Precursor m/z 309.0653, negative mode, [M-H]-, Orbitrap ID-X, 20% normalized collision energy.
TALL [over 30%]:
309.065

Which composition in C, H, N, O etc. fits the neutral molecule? C12H14N4O4S
Determine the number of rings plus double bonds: 8
